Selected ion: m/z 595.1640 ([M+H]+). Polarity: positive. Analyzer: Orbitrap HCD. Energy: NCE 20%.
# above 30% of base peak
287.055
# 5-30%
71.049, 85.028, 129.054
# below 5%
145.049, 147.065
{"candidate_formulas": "C35H22F4N2O3 (+0.1 ppm), C27H30O15 (-2.9 ppm), C28H28ClN6O5P (+3.4 ppm), C22H29F3N6O6S2 (+4.2 ppm); 453 CHNOPSFCl formulas within 5 ppm", "formula": "C27H30O15", "fragments": "287.055 C15H11O6+; 129.054 C6H9O3+; 85.028 C4H5O2+; 71.049 C4H7O+", "rdbe": "13", "class": "Flavonoid glycosides", "smiles": "CC1OC(OC2C(Oc3c(-c4ccc(O)cc4)oc4cc(O)cc(O)c4c3=O)OC(CO)C(O)C2O)C(O)C(O)C1O", "name": "kaempferol 3-neohesperidoside", "reported_from": "Ginkgo biloba, Clitoria ternatea, Allium ursinum and others"}
